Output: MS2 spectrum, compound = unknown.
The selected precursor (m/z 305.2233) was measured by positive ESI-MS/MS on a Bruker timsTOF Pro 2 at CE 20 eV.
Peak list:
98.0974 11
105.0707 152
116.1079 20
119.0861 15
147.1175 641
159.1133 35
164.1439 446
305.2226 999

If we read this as [M+H]+, the neutral should be 305.2233 - 1.0073 = 304.2160 Da.
10 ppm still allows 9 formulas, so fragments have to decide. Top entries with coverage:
C15H29FN2O3 -0.6 ppm, 5%
C11H28N8S +0.9 ppm, 35%
C18H28N2O2 +3.1 ppm, 100%
C11H25FN8O +8.2 ppm, 39%
C13H26F2N6 -8.8 ppm, 35%
In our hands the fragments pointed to C18H28N2O2: +3.1 ppm, RDBE 6.
Working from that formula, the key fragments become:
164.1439 C11H18N+, loss of C7H11NO2
159.1133 C7H15N2O2+, loss of C11H14
147.1175 C11H15+, loss of C7H14N2O2
Observed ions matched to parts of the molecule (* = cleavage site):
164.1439 *NCC(C)(C)c1cccc(C)c1
159.1133 *NC(=O)NC1CCC(O)CC1
147.1175 *CC(C)(C)c1cccc(C)c1
The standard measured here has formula C18H28N2O2 and structure N(CC(C)(C)c1cccc(C)c1)C(=O)NC1CCC(O)CC1.
